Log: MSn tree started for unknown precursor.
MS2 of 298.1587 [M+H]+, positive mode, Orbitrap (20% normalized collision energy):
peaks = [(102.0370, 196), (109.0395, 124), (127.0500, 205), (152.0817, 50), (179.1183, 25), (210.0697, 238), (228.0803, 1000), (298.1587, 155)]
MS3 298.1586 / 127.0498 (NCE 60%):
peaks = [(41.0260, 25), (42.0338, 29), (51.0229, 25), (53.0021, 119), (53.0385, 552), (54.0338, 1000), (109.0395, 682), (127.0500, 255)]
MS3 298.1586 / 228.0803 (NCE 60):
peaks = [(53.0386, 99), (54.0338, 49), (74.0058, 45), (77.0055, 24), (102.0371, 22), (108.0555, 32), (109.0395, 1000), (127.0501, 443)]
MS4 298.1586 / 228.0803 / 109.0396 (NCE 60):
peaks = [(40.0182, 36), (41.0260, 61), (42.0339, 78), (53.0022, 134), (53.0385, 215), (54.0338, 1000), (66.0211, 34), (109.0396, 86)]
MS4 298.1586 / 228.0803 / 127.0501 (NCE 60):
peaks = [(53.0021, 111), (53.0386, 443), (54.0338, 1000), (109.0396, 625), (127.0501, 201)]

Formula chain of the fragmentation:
C14H24N3O2S+, minus C5H10 gives C9H14N3O2S+, minus C4H9NOS gives C5H5N2O+
FORMULA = C14H23N3O2S
SMILES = CCC(CC)n1nc(C)cc1C(=O)N1CC[S+]([O-])CC1
